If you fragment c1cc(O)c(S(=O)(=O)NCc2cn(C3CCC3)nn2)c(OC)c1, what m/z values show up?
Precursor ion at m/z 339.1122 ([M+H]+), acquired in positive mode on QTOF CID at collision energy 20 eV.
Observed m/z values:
> 30 %: 108.0815	153.1143 [C7H13N4+]	339.1130 [C14H19N4O4S+]
5–30 %: 79.0552 [C6H7+]	126.0921	136.0875 [C7H10N3+]	215.0606 [C7H11N4O2S+]	322.0872 [C14H16N3O4S+]
≤ 5 %: 80.0504	81.0711 [C6H9+]	93.0580	141.1027
Ion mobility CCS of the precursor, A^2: 178.6
